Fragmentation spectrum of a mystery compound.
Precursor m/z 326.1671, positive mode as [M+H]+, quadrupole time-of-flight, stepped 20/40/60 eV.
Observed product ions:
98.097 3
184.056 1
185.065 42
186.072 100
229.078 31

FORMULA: C19H20FN3O
SMILES: c1cc(F)ccc1C(NC(=O)N(CC=C)CC=C)c1ccccn1
